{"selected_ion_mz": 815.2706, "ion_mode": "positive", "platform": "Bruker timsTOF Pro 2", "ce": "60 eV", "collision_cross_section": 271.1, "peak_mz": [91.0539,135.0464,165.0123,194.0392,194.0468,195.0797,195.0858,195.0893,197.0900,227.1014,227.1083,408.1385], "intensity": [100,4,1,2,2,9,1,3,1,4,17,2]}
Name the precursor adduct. [2M+H]+. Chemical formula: C22H21N3O3S. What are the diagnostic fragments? 91.0539 = benzyl/tropylium. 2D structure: c1c(CC(=O)NCc2ccc(OCc3ccccc3)c(OC)c2)nc2sccn12.
